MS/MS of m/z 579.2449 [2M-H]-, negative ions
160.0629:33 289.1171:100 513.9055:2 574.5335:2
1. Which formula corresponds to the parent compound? C15H18N2O4
2. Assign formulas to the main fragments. 160.0629 C6H10NO4-
3. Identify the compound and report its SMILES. N(C(=O)C(C)OC)C(Cc1c[nH]c2ccccc12)C(=O)O
4. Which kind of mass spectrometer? Bruker timsTOF Pro 2
5. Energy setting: 40 eV
6. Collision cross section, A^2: 281.8
